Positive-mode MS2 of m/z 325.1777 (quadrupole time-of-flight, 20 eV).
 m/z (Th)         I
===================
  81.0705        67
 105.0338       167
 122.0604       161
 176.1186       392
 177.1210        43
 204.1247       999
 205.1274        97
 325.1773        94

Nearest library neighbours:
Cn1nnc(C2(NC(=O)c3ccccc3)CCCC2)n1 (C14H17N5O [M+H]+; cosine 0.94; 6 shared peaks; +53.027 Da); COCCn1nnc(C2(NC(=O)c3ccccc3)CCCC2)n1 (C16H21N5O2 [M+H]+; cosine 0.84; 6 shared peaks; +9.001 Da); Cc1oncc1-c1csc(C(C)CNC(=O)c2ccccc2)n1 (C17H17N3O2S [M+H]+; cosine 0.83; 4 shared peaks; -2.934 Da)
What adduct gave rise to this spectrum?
[M+H]+
Formula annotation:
C17H20N6O
Note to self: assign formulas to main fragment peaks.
204.1247 C10H14N5+, 122.0604 C7H8NO+, 105.0338 C7H5O+
Suggested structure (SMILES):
N#CCCCn1nnc(C2(NC(=O)c3ccccc3)CCCC2)n1
Which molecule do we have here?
N-{1-[2-(3-cyanopropyl)-2H-1,2,3,4-tetrazol-5-yl]cyclopentyl}benzamide
